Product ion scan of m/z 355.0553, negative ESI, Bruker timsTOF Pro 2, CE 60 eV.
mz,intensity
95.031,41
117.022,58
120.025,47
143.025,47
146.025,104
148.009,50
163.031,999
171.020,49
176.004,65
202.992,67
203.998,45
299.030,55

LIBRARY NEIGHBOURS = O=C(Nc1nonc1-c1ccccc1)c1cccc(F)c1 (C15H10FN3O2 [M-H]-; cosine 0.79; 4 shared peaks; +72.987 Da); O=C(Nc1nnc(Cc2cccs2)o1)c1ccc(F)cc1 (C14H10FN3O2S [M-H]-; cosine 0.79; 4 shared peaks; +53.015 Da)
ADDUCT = [M-H]-
NEUTRAL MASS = 356.0631
CANDIDATE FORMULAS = C7H13ClF4N6O4 (+0.8 ppm), C18H13FN2O3S (-1.4 ppm), C10H12ClF3N6O3 (+4.0 ppm), C16H10F2N6S (-8.4 ppm), C13H19ClF2N2OS2 (+8.5 ppm); 149 CHNOPSFCl formulas within 10 ppm
FORMULA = C18H13FN2O3S
RDBE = 13
GROUPS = amide, benzene ring, thiazole, aryl fluoride
NAME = N-[4-(2,3-dihydro-1,4-benzodioxin-6-yl)-1,3-thiazol-2-yl]-4-fluorobenzamide
SMILES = O=C(Nc1nc(-c2ccc3c(c2)OCCO3)cs1)c1ccc(F)cc1
